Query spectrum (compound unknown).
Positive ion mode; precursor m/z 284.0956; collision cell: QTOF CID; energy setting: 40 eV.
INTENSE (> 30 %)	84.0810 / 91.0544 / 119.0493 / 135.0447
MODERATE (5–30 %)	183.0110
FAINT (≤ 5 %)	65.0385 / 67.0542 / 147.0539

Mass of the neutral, [M+H]+ basis: 284.0956 - 1.0073 = 283.0883 Da
Elemental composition C13H17NO4S (+1.7 ppm, RDBE 6), picked from 26 formulas within 10 ppm.
How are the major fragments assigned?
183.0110 C8H7O3S+, loss of C5H11NO
119.0493 C8H7O+, loss of C5H11NO3S
91.0544 C7H7+, loss of C6H11NO4S; benzyl/tropylium
84.0810 C5H10N+, loss of C8H8O4S
67.0542 C5H7+, loss of C8H11NO4S
These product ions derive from O=S(=O)(NCC1CCCO1)c1ccc2c(c1)CCO2, molecular formula C13H17NO4S.
